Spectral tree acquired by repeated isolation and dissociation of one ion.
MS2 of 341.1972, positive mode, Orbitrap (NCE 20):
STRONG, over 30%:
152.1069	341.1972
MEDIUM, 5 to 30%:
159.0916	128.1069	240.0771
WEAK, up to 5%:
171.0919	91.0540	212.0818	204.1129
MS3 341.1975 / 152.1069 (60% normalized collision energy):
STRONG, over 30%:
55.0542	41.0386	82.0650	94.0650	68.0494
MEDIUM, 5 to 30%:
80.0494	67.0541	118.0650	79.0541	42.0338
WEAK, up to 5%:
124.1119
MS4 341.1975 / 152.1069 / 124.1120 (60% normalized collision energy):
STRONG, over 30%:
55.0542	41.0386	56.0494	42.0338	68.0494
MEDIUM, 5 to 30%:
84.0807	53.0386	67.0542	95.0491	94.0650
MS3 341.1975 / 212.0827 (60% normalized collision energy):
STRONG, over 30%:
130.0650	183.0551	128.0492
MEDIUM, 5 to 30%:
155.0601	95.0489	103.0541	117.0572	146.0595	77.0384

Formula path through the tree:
C19H25N4O2+, minus C10H11N3O gives C9H14NO+, minus CO gives C8H14N+
C19H25N4O2+, minus C7H15NO gives C12H10N3O+
Adduct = [M+H]+
Formula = C19H24N4O2
Smiles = CNC(=O)c1cc2cc(NC(=O)C3CCN(C4CC4)CC3)ccc2[nH]1
